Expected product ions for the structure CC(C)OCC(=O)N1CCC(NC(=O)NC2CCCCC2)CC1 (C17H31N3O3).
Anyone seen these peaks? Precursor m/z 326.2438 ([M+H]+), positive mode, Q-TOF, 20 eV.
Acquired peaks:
100.112[7.4%](C6H14N+) 142.086[8.5%](C7H12NO2+) 159.113[49.6%](C7H15N2O2+) 185.092[4.1%](C8H13N2O3+) 201.160[100.0%](C10H21N2O2+) 227.140[5.1%](C11H19N2O3+) 284.198[3.5%](C14H26N3O3+) 326.245[17.2%](C17H32N3O3+)
